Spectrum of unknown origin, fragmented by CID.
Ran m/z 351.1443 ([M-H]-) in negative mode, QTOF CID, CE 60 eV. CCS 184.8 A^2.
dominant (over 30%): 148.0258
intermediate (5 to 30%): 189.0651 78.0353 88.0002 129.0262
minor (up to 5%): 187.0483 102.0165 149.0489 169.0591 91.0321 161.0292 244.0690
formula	C17H19F3N4O
smiles	N(CC1CCc2nc(C(F)(F)F)cn2C1)C(=O)c1ccncc1CC
